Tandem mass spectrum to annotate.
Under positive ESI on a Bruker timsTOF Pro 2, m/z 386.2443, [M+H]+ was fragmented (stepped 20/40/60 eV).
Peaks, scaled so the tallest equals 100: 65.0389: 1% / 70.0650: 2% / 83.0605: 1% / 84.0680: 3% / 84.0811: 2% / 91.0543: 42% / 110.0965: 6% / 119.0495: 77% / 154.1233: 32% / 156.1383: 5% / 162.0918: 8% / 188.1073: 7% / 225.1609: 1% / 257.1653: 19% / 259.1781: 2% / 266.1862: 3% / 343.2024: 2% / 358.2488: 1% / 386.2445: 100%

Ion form [M+H]+; neutral M computed as 386.2443 - 1.0073 = 385.2370.
Of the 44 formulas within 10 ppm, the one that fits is C22H31N3O3 (+1.3 ppm, RDBE 9).
Main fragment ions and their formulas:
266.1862 C14H24N3O2+, loss of C8H8O
257.1653 C16H21N2O+, loss of C6H11NO2
188.1073 C12H14NO+, loss of C10H18N2O2
162.0918 C10H12NO+, loss of C12H20N2O2
156.1383 C9H18NO+, loss of C13H14N2O2
154.1233 C9H16NO+, loss of C13H16N2O2
119.0495 C8H7O+, loss of C14H25N3O2
110.0965 C7H12N+, loss of C15H20N2O3
91.0543 C7H7+, loss of C15H25N3O3
Annotation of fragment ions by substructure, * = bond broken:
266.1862 *N1CCN(C2CCCN(C3CCOCC3)C2=O)CC1
257.1653 *CCCC(*)N1CCN(C(=O)c2cccc(C)c2)CC1
188.1073 *CCN(CC*)C(=O)c1cccc(C)c1
119.0495 *C(=O)c1cccc(C)c1
So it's Cc1cccc(C(=O)N2CCN(C3CCCN(C4CCOCC4)C3=O)CC2)c1, which fits C22H31N3O3.
